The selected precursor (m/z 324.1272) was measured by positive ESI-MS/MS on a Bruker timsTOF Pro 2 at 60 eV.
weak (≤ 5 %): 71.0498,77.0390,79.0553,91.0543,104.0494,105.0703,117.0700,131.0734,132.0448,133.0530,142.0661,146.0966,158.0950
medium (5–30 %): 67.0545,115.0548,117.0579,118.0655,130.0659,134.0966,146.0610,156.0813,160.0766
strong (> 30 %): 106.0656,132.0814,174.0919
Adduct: [M+H]+
Formula: C16H21NO4S
Smiles: O=C(CS(=O)(=O)CC1CCCO1)N1CCCc2ccccc21
